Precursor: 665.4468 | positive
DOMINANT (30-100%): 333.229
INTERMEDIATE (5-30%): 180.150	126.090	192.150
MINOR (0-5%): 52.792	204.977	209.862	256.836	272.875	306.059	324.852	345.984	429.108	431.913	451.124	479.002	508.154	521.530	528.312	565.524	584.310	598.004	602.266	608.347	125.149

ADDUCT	[2M+H]+
NEUTRAL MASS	332.2212
FORMULA	C18H28N4O2
FRAGMENTS	333.229 C18H29N4O2+, 192.150 C11H18N3+, 180.150 C10H18N3+, 126.090 C7H12NO+
SMILES	Cn1ccnc1CC1CCN(C(=O)C23CCOCC2CNC3)CC1
INSTRUMENT	Bruker timsTOF Pro 2
COLLISION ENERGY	stepped 20/40/60 eV
CCS	254.0
